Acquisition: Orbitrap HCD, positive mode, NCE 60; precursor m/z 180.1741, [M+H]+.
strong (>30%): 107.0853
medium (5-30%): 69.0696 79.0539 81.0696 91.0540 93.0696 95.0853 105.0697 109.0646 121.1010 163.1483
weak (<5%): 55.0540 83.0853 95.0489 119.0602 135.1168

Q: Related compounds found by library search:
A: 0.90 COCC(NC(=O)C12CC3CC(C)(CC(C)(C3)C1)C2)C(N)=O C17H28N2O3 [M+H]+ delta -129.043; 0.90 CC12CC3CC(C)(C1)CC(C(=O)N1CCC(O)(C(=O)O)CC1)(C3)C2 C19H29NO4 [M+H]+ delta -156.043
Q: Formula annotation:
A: C12H21N
Q: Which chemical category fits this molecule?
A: Organonitrogen compounds / Amines
Q: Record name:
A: Memantine
Q: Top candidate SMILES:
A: CC12CC3CC(C)(C1)CC(N)(C3)C2
